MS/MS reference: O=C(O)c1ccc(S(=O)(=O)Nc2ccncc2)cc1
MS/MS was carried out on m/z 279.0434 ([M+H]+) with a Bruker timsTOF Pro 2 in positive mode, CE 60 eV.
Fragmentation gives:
ABUNDANT, over 30%: 67.042; 94.053 [C5H6N2+]
LESS ABUNDANT, 5 to 30%: 93.045 [C5H5N2+]
LOW ABUNDANCE, up to 5%: 65.039; 79.042 [C5H5N+]
Collision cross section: 165.4
